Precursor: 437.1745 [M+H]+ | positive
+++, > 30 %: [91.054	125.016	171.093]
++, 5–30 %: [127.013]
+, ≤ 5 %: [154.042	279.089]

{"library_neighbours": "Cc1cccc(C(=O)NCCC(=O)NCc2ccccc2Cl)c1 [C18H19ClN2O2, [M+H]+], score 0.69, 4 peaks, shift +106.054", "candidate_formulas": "C24H25ClN4O2 (+1.4 ppm), C14H22F6N6O3 (+3.4 ppm), C21H31ClF2O3S (+5.0 ppm), C22H24ClF3N4 (+7.0 ppm), C16H25F5N2O6 (+9.0 ppm); 204 CHNOPSFCl formulas within 10 ppm", "formula": "C24H25ClN4O2", "fragments": "171.093 C11H11N2+; 125.016 C7H6Cl+; 91.054 C7H7+", "rdbe": "14", "groups": "amide, lactam, benzene ring, pyrazole, aryl chloride", "smiles": "CN(Cc1cnn(Cc2ccccc2)c1)C(=O)C1CC(=O)N(Cc2ccccc2Cl)C1", "instrument": "Bruker timsTOF Pro 2", "collision_energy": "40 eV", "ccs": "194.4"}
